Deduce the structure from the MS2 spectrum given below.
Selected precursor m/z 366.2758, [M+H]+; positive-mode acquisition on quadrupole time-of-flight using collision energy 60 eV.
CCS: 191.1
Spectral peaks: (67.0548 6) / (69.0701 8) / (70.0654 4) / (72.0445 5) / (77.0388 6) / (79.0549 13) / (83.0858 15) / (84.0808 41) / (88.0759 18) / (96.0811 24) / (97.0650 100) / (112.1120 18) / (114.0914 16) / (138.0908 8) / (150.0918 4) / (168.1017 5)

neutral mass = 365.2678
fragments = 112.1120 C7H14N+, 97.0650 C6H9O+, 96.0811 C6H10N+, 88.0759 C4H10NO+, 84.0808 C5H10N+
formula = C20H35N3O3
rdbe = 5
smiles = C1C(C(=O)NCC2(N3CCOCC3)CCOCC2)CN1C1CCCCC1
